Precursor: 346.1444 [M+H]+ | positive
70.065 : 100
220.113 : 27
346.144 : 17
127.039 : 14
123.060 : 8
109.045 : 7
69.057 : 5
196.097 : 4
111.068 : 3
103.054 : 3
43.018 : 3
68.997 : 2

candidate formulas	C14H21ClFN5O2 (+1.0 ppm), C19H20FNO4 (-1.5 ppm), C13H28ClNO5S (-1.6 ppm), C10H23N3O10 (-3.5 ppm); 34 CHNOPSFCl formulas within 5 ppm
formula	C19H20FNO4
fragments	220.113 C13H15FNO+, 127.039 C6H7O3+, 123.060 C8H8F+, 109.045 C7H6F+, 70.065 C4H8N+
diagnostic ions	109.045 = fluorobenzyl; 70.065 = pyrrolinium (proline/pyrrolidine immonium)
smiles	Cc1cc(OC2CCN(C(=O)CCc3ccccc3F)C2)cc(=O)o1
instrument	Orbitrap ID-X, MSn scans merged into one pseudo-MS2
collision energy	stepped or merged NCE 20/30/40/60
